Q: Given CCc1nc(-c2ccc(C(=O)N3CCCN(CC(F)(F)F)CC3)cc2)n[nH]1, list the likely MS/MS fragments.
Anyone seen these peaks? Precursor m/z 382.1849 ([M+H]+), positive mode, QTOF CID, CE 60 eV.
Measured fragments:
90.0341 (15, C6H4N+), 115.0549 (3), 117.0452 (19), 129.0577 (4), 144.0560 (6, C8H6N3+), 145.0763 (4), 157.0639 (7, C11H9O+), 172.0874 (100, C10H10N3+), 200.0823 (24, C11H10N3O+)
Collision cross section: 191.3
